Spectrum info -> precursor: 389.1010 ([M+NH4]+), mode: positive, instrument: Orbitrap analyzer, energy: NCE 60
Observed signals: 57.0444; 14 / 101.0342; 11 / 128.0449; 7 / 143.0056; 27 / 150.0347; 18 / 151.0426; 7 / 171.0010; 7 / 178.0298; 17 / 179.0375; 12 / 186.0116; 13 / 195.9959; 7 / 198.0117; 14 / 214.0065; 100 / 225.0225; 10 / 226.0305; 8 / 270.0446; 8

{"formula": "C15H15ClFN3O5", "smiles": "CCOC(=O)C(C)Oc1cc(-n2c(=O)cnn(C)c2=O)c(F)cc1Cl"}
